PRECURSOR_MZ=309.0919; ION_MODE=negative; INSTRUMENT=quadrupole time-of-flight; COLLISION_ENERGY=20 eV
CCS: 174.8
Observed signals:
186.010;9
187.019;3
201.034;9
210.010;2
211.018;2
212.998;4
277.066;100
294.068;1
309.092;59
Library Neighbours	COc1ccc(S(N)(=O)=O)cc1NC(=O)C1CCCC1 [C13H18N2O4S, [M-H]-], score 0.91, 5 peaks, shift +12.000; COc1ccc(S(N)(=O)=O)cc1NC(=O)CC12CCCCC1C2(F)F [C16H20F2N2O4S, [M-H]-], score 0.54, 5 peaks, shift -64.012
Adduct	[M-H]-
Neutral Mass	310.0987
Formula	C14H18N2O4S
Fragments	277.066 C13H13N2O3S-; 201.034 C7H9N2O3S-; 186.010 C6H6N2O3S-
Neutral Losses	CH4O (methanol) to 277.066
Smiles	COc1ccc(S(N)(=O)=O)cc1NC(=O)CC1C=CCC1
Name	2-(cyclopent-2-en-1-yl)-N-(2-methoxy-5-sulfamoylphenyl)acetamide
